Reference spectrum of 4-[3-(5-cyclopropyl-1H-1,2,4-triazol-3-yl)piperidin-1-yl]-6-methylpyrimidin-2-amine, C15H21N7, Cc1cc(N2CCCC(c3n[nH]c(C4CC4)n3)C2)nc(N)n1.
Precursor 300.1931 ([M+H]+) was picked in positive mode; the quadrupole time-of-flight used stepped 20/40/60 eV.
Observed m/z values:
strong (>30%): 300.1937
medium (5-30%): 108.0567 125.0828 137.0829 176.1188 177.1167 191.1298
weak (<5%): 109.0637 151.0979 163.0989 218.1406
CCS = 174.1
